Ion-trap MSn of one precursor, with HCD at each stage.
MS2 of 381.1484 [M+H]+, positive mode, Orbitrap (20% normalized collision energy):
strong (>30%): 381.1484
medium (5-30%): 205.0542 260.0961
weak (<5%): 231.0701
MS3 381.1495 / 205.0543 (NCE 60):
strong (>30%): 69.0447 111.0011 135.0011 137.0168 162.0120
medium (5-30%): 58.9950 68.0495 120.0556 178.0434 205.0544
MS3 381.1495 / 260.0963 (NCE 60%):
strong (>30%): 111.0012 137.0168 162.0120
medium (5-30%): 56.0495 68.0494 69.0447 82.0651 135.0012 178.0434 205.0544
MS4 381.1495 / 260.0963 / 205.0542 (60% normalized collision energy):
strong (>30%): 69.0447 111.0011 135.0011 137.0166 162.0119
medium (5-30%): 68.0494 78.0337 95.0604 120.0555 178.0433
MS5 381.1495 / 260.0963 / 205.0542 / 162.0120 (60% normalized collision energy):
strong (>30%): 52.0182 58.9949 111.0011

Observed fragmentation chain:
C19H21N6OS+, minus C10H12N2O gives C9H9N4S+
C19H21N6OS+, minus C7H7NO gives C12H14N5S+, minus C3H5N gives C9H9N4S+, minus C2H5N gives C7H4N3S+
Formula: C19H20N6OS
Smiles: c1csc(-c2nccc(N3CCN(CC(=O)Nc4ccccc4)CC3)n2)n1
